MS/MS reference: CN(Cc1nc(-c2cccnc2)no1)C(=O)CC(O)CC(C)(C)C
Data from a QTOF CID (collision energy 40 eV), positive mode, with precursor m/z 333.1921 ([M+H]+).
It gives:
S (30-100%): 105.0455 / 148.0510 [C7H6N3O+] / 191.0934 [C9H11N4O+]
M (5-30%): 83.0865 [C6H11+] / 87.0560 / 146.0353 [C7H4N3O+] / 233.1039 [C11H13N4O2+]
W (0-5%): 97.1019 [C7H13+] / 120.0561 [C6H6N3+] / 121.0403 / 161.0589 / 259.1194 [C13H15N4O2+]
